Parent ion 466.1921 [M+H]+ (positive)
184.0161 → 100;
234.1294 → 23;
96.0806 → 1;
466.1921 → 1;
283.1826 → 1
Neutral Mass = 465.1831
Formula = C23H29ClFN3O4
Fragments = 234.1294 C14H17FNO+; 184.0161 C8H7ClNO2+
Rdbe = 10
Class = Benzenoids > Benzene and substituted derivatives > Benzoic acids and derivatives
Name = cisapride
Smiles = COc1cc(N)c(Cl)cc1C(=O)NC1CCN(CCCOc2ccc(F)cc2)CC1OC
Instrument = Orbitrap ID-X
Collision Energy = NCE 30%
